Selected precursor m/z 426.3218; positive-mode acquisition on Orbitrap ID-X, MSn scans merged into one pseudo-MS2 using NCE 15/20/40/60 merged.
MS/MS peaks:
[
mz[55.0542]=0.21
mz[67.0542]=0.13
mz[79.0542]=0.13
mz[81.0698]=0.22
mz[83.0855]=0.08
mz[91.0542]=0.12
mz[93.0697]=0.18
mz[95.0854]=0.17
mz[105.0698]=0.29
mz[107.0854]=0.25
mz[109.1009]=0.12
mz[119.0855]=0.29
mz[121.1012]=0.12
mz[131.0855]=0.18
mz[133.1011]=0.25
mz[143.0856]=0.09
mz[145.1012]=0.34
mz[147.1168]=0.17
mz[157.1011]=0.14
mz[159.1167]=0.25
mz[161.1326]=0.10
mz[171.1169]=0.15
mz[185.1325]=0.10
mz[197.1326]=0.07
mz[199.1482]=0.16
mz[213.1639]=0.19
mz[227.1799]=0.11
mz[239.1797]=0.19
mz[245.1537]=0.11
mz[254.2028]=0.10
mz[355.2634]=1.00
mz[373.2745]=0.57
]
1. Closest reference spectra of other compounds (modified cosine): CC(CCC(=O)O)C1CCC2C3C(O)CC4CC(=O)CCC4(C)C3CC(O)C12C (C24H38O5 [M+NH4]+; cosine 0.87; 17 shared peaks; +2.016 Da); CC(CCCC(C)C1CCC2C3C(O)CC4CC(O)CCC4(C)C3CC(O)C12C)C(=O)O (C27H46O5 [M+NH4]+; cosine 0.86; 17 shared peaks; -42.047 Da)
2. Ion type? [M+NH4]+
3. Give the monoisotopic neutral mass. 408.2876
4. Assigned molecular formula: C24H40O5
5. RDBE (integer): 5
6. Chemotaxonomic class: Lipids and lipid-like molecules > Steroids and steroid derivatives > Bile acids, alcohols and derivatives
7. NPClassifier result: Terpenoids / Steroids / Cholane steroids
8. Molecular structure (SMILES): CC(CCC(=O)O)C1CCC2C3C(O)CC4CC(O)CCC4(C)C3CC(O)C12C
9. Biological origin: Homo sapiens, Caenorhabditis elegans
